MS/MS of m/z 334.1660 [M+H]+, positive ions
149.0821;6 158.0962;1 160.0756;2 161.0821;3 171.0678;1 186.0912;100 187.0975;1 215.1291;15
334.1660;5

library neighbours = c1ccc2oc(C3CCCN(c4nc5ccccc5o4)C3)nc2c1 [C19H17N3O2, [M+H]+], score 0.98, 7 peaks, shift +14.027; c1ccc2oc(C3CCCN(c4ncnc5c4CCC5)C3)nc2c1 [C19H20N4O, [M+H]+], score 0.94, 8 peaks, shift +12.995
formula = C19H19N5O
fragments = 215.1291 C12H15N4+, 186.0912 C12H12NO+, 161.0821 C8H9N4+, 149.0821 C7H9N4+
smiles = Cn1c(N2CCCC(c3nc4ccccc4o3)C2)nc2cccnc21
name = 2-(1-{3-methyl-3H-imidazo[4,5-b]pyridin-2-yl}piperidin-3-yl)-1,3-benzoxazole
instrument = Orbitrap ID-X
collision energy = NCE 45%
